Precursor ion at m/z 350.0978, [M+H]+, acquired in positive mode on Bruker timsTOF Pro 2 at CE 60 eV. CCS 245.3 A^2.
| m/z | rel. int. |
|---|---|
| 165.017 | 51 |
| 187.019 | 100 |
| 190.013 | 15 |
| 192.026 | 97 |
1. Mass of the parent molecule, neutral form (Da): 349.0896
2. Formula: C16H16FN3O3S
3. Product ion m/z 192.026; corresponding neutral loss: C6H10N2O3
4. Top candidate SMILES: c1ccc2sc(C(=O)NC(C)c3nc(C)no3)c(COC)c2c1F
